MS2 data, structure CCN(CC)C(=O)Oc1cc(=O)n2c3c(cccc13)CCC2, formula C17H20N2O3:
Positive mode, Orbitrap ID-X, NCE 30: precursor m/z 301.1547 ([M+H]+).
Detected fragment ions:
100.0753 | 100 C5H10NO+ / 72.0440 | 29 C3H6NO+ / 230.1177 | 3 / 44.0129 | 3
